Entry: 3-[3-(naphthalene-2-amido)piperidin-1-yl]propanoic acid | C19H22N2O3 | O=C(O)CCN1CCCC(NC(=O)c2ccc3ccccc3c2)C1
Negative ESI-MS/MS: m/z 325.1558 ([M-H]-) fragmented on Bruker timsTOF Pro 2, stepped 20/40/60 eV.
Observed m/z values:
big peaks (above 30% of base peak): m/z 253.1339 [C16H17N2O-], 325.1553 [C19H21N2O3-]
mid-size peaks (5-30%): m/z 127.0547 [C10H7-], 281.1658 [C18H21N2O-]
